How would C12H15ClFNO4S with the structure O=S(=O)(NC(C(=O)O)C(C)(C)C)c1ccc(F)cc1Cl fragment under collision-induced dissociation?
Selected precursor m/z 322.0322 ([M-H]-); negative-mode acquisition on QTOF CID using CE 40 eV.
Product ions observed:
77.965:11 110.017:3 111.025:10 126.012:6 128.991:56 144.002:7 171.987:17 174.987:20 192.953:29 207.964:100 258.060:5
CCS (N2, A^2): 163.5
